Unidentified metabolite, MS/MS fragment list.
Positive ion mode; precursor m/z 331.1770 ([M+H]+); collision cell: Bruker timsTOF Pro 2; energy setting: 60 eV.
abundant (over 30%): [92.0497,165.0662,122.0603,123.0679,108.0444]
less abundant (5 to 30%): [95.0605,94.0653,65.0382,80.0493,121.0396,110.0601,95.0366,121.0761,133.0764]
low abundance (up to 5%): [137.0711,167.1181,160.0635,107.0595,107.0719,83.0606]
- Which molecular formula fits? C17H22N4O3
- SMILES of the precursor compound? COc1ccncc1CNC(=O)C1CCCOC1c1cnn(C)c1
